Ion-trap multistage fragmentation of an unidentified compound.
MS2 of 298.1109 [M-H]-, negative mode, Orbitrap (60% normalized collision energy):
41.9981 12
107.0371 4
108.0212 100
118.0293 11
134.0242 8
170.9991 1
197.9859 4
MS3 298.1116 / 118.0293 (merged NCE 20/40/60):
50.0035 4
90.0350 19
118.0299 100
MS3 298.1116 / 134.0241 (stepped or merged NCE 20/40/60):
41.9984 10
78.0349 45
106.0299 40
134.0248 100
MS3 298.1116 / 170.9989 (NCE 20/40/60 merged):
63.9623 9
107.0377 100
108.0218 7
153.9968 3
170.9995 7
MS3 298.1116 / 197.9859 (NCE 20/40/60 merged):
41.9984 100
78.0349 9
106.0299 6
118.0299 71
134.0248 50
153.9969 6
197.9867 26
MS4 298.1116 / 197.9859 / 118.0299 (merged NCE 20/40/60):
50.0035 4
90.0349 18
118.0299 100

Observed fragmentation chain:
C14H20NO4S-, minus C8H15O gives C6H5NO3S-
C14H20NO4S-, minus C7H16 gives C7H4NO4S-
Composition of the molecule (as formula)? C14H21NO4S
Structure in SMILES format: CCOc1ccc(S(=O)(=O)NC(=O)CC(C)(C)C)cc1
